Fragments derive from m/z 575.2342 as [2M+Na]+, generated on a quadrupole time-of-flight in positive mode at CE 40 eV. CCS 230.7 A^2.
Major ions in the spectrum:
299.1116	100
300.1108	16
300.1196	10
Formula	C13H16N4O3
Fragments	299.1116 C13H16N4NaO3+
